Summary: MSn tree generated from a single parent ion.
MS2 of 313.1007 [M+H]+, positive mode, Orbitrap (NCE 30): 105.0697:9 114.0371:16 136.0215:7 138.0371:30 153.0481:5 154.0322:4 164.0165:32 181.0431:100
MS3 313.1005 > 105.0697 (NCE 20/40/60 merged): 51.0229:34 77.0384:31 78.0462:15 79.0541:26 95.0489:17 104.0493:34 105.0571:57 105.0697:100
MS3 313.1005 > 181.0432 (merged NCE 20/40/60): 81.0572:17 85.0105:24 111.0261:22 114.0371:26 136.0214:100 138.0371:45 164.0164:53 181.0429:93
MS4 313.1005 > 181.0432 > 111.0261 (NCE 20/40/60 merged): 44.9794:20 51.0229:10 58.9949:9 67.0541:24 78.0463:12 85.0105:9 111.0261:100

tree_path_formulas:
C17H17N2O2S+ -(C9H8N2O2S)-> C8H9+
C17H17N2O2S+ -(C9H8O)-> C8H9N2OS+
formula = C17H16N2O2S
smiles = c1(C)ccc(-c2cc(NC(=O)Cc3ccc(C)cc3)on2)s1
name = 2-(4-METHYLPHENYL)-N-[3-(5-METHYLTHIOPHEN-2-YL)-1,2-OXAZOL-5-YL]ACETAMIDE
